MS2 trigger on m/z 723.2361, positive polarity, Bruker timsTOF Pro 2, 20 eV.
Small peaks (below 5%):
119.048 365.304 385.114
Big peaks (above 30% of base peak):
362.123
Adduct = [2M+H]+
Formula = C19H20FNO3S
Smiles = Cc1ccc(C(=O)N(Cc2ccccc2F)C2CCS(=O)(=O)C2)cc1
